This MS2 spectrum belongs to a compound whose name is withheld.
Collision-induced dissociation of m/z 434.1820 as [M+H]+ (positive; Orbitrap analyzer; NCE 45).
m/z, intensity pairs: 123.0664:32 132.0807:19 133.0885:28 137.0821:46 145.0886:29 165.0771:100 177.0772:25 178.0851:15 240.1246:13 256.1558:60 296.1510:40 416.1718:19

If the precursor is [M+H]+, then M = 434.1820 - 1.0073 = 433.1747 Da.
Accurate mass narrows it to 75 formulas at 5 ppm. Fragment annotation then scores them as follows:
C21H25F2N5OS -0.1 ppm, 100%
C23H23N5O4 -0.6 ppm, 100%
C18H24ClN9O2 +1.3 ppm, 100%
C17H24N9O3P +1.7 ppm, 100%
Rather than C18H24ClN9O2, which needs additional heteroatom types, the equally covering C23H23N5O4 is selected (-0.6 ppm, RDBE 15).
Working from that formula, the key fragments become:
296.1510 C16H18N5O+, loss of C7H6O3
256.1558 C14H18N5+, loss of C9H6O4
165.0771 C7H9N4O+, loss of C16H15NO3
137.0821 C6H9N4+, loss of C17H15NO4
123.0664 C5H7N4+, loss of C18H17NO4
Parts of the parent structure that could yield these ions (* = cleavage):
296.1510 *CC(=O)Nc1cc(N2CCN(c3ccccc3)CC2)ncn1
256.1558 *Nc1cc(N2CCN(c3ccccc3)CC2)ncn1
Conclusion: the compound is O=C(COc1ccc2c(c1)OCO2)Nc1cc(N2CCN(c3ccccc3)CC2)ncn1, formula C23H23N5O4.
